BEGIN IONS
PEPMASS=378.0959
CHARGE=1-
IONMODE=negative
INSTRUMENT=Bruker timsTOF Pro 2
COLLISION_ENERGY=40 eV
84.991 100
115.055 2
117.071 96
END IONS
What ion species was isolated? [M-H]-. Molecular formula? C19H16F3NO4. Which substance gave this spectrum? rac-(3R,4R)-4-phenyl-1-[2-(trifluoromethoxy)benzoyl]pyrrolidine-3-carboxylic acid. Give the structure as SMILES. O=C(O)C1CN(C(=O)c2ccccc2OC(F)(F)F)CC1c1ccccc1.
